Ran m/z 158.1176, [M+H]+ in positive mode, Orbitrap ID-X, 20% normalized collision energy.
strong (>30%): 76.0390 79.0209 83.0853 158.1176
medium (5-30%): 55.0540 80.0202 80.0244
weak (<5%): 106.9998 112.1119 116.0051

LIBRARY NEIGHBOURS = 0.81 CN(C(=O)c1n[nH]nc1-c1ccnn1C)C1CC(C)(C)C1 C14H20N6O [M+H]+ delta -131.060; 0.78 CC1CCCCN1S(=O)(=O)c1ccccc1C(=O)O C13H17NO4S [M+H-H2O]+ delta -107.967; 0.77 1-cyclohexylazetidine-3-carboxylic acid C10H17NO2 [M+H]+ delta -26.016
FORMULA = C8H15NO2
NEUTRAL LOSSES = C2H5NO2 (glycine) to 83.0853
RDBE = 2
GROUPS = carboxylic acid; secondary amine
SMILES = O=C(O)CNC1CCCCC1
NAME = N-cyclohexylglycine
